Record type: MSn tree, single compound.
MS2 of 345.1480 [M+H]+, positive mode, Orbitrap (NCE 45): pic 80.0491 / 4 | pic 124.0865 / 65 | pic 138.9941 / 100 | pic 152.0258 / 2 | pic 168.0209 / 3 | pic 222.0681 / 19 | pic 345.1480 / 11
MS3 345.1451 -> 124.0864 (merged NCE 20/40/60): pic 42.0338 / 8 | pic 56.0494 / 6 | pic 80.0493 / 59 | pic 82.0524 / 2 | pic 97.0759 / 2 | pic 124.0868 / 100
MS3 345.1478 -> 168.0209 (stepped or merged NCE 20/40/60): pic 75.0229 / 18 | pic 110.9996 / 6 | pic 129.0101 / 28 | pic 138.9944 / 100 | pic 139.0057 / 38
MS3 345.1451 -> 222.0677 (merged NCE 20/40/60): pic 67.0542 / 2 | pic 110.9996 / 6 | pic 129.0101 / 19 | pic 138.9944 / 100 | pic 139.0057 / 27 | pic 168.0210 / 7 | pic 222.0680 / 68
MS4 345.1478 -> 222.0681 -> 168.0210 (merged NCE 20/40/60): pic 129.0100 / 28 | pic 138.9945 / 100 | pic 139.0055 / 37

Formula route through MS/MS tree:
C18H22ClN4O+ -(C12H12ClNO)-> C6H10N3+
C18H22ClN4O+ -(C10H15N3)-> C8H7ClNO+
C18H22ClN4O+ -(C6H9N3)-> C12H13ClNO+ -(C4H6)-> C8H7ClNO+
formula	C18H21ClN4O
smiles	Cc1cc(N(C)C2CCN(C(=O)c3cccc(Cl)c3)CC2)ncn1
